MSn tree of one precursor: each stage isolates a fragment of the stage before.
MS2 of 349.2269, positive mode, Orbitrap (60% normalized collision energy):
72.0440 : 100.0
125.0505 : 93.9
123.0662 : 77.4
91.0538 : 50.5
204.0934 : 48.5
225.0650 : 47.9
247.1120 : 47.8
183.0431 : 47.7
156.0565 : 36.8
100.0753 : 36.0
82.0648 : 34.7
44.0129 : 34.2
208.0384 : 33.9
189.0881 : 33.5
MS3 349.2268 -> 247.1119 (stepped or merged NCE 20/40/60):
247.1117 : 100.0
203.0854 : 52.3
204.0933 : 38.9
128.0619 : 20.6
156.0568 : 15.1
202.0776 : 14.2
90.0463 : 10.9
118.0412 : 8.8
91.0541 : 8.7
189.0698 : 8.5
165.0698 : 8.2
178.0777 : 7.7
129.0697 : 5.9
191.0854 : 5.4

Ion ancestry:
C23H29N2O+ -(C5H14N2)-> C18H15O+
Anyone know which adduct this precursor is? [M+H]+. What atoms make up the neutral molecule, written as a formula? C23H28N2O. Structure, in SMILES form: CCN(CC)C(=O)c1ccc(C(=C2CCNCC2)c2ccccc2)cc1.
